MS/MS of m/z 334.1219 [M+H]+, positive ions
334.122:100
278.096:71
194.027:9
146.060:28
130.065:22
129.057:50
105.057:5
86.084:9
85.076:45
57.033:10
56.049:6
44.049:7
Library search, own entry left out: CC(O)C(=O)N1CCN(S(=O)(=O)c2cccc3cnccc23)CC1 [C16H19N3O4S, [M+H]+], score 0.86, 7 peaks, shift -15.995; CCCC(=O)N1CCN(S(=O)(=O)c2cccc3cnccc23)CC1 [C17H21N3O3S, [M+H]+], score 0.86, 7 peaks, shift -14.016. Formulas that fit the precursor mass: C16H19N3O3S (-0.3 ppm), C9H19N9OS2 (-2.3 ppm), C13H17F2N3O5 (+3.0 ppm), C11H22F3N3OS2 (-3.0 ppm); 33 CHNOPSFCl formulas within 5 ppm. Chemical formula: C16H19N3O3S. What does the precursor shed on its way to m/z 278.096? C3H4O. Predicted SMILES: CCC(=O)N1CCN(S(=O)(=O)c2cccc3cnccc23)CC1. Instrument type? Orbitrap ID-X, MSn scans merged into one pseudo-MS2. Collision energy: stepped or merged NCE 15/20/40/60.
